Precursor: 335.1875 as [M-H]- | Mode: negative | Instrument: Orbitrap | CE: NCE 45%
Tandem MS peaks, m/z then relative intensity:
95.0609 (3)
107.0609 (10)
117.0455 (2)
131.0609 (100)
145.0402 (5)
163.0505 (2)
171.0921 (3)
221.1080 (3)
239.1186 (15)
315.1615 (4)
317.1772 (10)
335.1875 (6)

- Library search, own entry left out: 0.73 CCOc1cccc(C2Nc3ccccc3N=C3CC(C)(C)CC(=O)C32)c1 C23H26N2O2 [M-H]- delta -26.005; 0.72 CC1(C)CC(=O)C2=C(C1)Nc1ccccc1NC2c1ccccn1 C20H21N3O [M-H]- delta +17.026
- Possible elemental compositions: C16H29FO6 (-0.1 ppm), C20H24N4O (-0.7 ppm), C12H26ClFN8 (-1.6 ppm), C17H33FOS2 (-2.7 ppm); 13 CHNOPSFCl formulas within 5 ppm
- What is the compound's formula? C20H24N4O
- Write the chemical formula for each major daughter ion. 317.1772 C20H21N4-; 239.1186 C15H15N2O-; 171.0921 C11H11N2-; 131.0609 C8H7N2-; 107.0609 C6H7N2-
- Connectivity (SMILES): Cc1c(C2Nc3ccccc3NC3=C2C(=O)CC(C)(C)C3)cnn1C
